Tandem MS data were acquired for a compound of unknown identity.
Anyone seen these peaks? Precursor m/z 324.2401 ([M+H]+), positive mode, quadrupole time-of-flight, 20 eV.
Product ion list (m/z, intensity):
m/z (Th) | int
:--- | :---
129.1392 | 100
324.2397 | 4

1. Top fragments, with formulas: 129.1392 C7H17N2+
2. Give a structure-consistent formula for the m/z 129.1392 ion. C7H17N2+
3. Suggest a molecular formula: C16H29N5O2
4. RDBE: 5
5. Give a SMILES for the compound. CCN1CCCN(C(=O)NCCCc2nc(C(C)C)no2)CC1
